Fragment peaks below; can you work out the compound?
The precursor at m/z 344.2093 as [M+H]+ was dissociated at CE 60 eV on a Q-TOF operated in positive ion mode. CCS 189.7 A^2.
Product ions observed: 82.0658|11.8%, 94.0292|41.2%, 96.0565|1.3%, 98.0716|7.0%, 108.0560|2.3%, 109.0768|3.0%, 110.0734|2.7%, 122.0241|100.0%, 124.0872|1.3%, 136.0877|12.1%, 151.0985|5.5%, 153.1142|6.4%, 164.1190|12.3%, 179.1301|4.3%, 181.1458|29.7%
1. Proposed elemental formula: C18H25N5O2
2. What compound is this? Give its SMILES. CCn1cnnc1C1CCN(C(=O)c2ccc(OC(C)C)nc2)CC1
